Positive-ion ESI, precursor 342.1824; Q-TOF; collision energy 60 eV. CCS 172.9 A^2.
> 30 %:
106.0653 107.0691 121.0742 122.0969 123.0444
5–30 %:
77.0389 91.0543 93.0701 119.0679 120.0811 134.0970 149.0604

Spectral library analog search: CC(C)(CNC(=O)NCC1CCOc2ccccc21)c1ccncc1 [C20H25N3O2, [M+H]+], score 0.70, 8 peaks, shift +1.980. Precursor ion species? [M+H]+. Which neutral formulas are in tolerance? C12H23N9OS (+1.5 ppm), C10H28N7O2PS (-3.4 ppm), C19H23N3O3 (+3.5 ppm), C16H27N3O3S (-6.4 ppm); 41 CHNOPSFCl formulas within 10 ppm. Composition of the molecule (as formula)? C19H23N3O3. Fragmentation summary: 149.0604 C9H9O2+; 134.0970 C9H12N+; 123.0444 C7H7O2+; 122.0969 C8H12N+; 120.0811 C8H10N+; 106.0653 C7H8N+; 93.0701 C7H9+; 77.0389 C6H5+. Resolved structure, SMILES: CC(C)(CNC(=O)N1CCOc2cc(O)ccc2C1)c1ccncc1.
